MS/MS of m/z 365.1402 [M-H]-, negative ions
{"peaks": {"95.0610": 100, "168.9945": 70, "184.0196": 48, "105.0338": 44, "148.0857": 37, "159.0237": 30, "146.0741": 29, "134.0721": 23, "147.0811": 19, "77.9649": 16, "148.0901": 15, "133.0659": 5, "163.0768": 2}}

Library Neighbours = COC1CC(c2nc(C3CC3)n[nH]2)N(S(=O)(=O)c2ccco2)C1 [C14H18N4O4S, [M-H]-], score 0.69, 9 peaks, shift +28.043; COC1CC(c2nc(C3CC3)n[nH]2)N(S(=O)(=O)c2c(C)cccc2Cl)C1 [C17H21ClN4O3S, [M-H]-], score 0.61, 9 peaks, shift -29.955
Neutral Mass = 366.1474
Formula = C15H22N6O3S
Fragments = 159.0237 C5H7N2O2S-; 146.0741 C5H12N3S-; 95.0610 C5H7N2-
Rdbe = 8
Smiles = COC1CC(c2nc(C3CC3)n[nH]2)N(S(=O)(=O)c2cnn(C)c2C)C1
Instrument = Bruker timsTOF Pro 2
Collision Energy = 60 eV
Ccs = 188.1
